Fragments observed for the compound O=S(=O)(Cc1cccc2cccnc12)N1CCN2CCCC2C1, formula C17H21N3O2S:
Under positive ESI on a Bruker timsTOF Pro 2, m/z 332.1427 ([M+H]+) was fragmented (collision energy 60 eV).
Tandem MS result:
77.0384; 30 <C6H5+> / 79.0536; 11 <C6H7+> / 105.0339; 12 / 115.0544; 11 / 115.0581; 3 / 116.0508; 9 / 127.1210; 3 / 135.0443; 24 / 141.0576; 23 <C10H7N+> / 142.0655; 100 <C10H8N+>
Collision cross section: 175.6
